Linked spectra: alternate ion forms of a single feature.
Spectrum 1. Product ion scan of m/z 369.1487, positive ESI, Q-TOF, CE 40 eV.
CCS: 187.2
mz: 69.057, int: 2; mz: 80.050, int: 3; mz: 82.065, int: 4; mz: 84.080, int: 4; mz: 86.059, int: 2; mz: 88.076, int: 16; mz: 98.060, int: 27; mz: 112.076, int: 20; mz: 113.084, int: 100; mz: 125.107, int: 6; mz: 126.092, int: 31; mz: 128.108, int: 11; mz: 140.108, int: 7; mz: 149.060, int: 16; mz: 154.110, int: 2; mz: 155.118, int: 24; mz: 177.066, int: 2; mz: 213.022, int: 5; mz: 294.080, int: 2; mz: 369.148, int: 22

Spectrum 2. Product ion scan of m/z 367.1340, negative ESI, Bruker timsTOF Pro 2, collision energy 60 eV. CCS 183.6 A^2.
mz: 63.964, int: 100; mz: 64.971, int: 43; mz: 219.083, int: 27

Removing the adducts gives 368.1414 from 369.1487 as [M+H]+; 368.1413 from 367.1340 as [M-H]-.
{"formula": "C17H24N2O5S", "fragments": "from the [M-H]- precursor, 64.971 HO2S-; 63.964 O2S-", "smiles": "Cc1cc(C)c(S(=O)(=O)N2CCC3OCCN(C)C3C2)cc1C(=O)O"}
